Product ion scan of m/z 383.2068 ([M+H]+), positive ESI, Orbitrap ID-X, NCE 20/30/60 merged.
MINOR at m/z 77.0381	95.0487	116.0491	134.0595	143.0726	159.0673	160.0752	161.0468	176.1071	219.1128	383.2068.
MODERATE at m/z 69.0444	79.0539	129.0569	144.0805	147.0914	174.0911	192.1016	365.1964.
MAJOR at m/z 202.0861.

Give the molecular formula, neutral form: C21H26N4O3
Structural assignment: C(C1CC(O)C(NC(=O)c2cccc3c2ccn3CCOC)C1)n1cccn1
